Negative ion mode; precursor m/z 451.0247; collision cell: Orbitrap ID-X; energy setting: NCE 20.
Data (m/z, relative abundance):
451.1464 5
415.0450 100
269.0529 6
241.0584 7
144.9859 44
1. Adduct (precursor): [M+Cl]-
2. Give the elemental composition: C18H13ClF4N2O3
3. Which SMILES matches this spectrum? CC(O)(COc1ccc(Cl)c(F)c1)C(=O)Nc1ccc(C#N)c(C(F)(F)F)c1
4. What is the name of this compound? S-23
